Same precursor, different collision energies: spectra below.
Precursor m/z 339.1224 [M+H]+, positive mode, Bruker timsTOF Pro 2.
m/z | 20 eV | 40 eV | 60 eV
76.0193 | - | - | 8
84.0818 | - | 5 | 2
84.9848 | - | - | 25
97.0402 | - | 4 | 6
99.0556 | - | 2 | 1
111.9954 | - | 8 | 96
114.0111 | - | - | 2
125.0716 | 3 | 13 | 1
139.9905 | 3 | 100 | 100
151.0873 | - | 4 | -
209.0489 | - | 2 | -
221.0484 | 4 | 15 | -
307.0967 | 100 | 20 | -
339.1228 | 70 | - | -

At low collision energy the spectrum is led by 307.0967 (C14H16ClN4O2+); at high energy, 139.9905 (C6H3ClNO+) takes over.
formula	C15H19ClN4O3
smiles	COCCN1C(=O)NC2CN(C(=O)c3ccncc3Cl)CCC21
name	(3aR,7aS)-5-(3-chloropyridine-4-carbonyl)-1-(2-methoxyethyl)-octahydro-1H-imidazo[4,5-c]pyridin-2-one
